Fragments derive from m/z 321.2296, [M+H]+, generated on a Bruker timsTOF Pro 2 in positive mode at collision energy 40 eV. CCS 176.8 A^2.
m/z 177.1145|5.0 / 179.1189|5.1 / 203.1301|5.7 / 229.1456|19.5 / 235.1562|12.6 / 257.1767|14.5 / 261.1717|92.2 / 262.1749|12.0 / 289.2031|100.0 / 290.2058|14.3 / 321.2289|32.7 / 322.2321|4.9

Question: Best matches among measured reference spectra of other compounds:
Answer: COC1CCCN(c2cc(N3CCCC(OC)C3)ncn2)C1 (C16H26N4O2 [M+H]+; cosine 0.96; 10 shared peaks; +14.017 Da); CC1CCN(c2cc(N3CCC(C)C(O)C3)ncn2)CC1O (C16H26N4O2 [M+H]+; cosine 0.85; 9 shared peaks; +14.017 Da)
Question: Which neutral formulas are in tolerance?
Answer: C17H28N4O2 (+3.4 ppm), C17H36OS2 (+4.9 ppm), C14H32N4O2S (-7.1 ppm); 12 CHNOPSFCl formulas within 10 ppm
Question: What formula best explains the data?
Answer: C17H28N4O2
Question: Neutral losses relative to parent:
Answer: CH4O (methanol) to 289.2031
Question: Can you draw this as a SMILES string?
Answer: COC1CCCN(c2ncnc(N3CCCC(OC)C3)c2C)C1
Question: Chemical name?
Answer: 4,6-bis(3-methoxypiperidin-1-yl)-5-methylpyrimidine
